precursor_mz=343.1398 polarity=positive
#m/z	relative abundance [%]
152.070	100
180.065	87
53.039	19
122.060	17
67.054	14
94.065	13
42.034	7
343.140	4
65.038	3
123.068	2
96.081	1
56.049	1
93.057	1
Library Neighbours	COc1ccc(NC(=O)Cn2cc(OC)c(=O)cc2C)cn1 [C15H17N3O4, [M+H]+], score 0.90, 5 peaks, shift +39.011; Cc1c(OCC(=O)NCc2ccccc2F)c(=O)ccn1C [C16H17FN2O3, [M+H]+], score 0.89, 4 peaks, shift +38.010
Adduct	[M+H]+
Formula	C17H18N4O4
Fragments	180.065 C9H10NO3+; 152.070 C8H10NO2+; 122.060 C7H8NO+; 94.065 C6H8N+; 42.034 C2H4N+
Smiles	Cc1cc(=O)c(OCC(=O)Nc2ccc3nc(CO)[nH]c3c2)cn1C
Instrument	Orbitrap ID-X, MSn scans merged into one pseudo-MS2
Collision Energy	merged NCE 15/20/40/60
